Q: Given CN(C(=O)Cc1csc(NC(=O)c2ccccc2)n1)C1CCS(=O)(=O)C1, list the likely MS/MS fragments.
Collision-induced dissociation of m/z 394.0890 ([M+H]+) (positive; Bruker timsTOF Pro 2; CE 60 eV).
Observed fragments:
77.039	38;
105.034	100
